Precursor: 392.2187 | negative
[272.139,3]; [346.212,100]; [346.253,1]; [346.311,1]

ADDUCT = [M+HCOO]-
FORMULA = C19H29N3O3
FRAGMENTS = 346.212 C19H28N3O3-
SMILES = CC(NC(=O)OC(C)(C)C)C1CCC(C(=O)Nc2ccncc2)CC1
INSTRUMENT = Orbitrap ID-X
COLLISION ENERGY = 15% (normalized)
